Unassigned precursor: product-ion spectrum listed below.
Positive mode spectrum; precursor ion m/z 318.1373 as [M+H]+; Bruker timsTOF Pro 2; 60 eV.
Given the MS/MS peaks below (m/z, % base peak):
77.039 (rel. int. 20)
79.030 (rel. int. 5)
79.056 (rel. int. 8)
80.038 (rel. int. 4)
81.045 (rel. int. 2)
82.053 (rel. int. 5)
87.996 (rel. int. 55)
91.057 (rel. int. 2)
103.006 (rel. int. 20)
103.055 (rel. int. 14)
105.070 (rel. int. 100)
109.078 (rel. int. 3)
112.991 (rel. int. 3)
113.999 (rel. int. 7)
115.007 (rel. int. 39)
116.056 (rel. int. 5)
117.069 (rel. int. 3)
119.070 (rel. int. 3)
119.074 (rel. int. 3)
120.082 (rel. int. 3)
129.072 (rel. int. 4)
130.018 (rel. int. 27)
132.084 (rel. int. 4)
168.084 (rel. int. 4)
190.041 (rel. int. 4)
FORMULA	C17H20ClN3O
SMILES	Cc1ccccc1C(CC(C)C)NC(=O)c1ncncc1Cl
